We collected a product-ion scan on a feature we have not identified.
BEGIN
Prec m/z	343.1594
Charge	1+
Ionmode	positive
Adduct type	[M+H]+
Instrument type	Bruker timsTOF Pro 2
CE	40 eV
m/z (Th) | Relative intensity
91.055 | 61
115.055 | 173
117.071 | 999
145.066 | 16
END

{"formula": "C18H22N4OS", "smiles": "s1nc(C)nc1NC1CCCN(C(=O)C2(c3ccccc3)CC2)C1", "name": "N-(3-methyl-1,2,4-thiadiazol-5-yl)-1-(1-phenylcyclopropanecarbonyl)piperidin-3-amine"}
